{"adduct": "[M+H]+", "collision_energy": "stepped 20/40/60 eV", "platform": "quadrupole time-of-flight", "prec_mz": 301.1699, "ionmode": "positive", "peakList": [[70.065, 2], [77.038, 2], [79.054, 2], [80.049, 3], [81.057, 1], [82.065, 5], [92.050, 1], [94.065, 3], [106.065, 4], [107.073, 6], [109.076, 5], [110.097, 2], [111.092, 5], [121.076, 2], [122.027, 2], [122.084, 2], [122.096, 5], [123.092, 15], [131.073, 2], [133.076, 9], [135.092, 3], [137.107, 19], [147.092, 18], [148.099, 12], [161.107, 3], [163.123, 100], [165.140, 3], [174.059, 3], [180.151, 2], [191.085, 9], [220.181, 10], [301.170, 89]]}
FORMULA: C13H24N4O2S
FRAGMENTS: 163.123 C10H15N2+; 148.099 C9H12N2+; 147.092 C9H11N2+; 137.107 C8H13N2+; 123.092 C7H11N2+
SMILES: Cc1nn(C)c(C)c1C1CCCN1CCCS(N)(=O)=O
